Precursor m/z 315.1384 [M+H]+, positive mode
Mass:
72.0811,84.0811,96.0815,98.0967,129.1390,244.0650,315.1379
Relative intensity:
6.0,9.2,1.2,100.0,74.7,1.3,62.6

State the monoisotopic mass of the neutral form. 314.1300. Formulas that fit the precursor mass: C14H22N2O4S (+3.5 ppm), C15H23FN2S2 (+7.8 ppm), C14H25ClF2OS (+9.1 ppm), C19H22O2S (-9.3 ppm); 48 CHNOPSFCl formulas within 10 ppm. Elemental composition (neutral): C14H22N2O4S. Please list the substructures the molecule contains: phenol; methoxy; tertiary amine; sulfonamide; benzene ring; pyrrolidine. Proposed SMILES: COc1cccc(O)c1S(=O)(=O)N(C)CCN1CCCC1. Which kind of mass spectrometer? Bruker timsTOF Pro 2. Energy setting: stepped 20/40/60 eV. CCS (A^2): 167.2.
